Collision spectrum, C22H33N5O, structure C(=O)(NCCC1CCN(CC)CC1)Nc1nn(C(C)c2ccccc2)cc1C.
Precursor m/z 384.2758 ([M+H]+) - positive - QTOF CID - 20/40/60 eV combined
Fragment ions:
- Tall, 30-100%: 105.070 [C8H9+] 124.051 [C5H6N3O+] 140.144 [C9H18N+] 157.171 [C9H21N2+] 384.276 [C22H34N5O+]
- Medium, 5-30%: 77.039 [C6H5+] 79.054 [C6H7+] 98.072 [C4H8N3+] 103.055 [C8H7+] 183.150 [C10H19N2O+] 228.114 [C13H14N3O+]
- Short, 0-5%: 112.112 [C7H14N+]
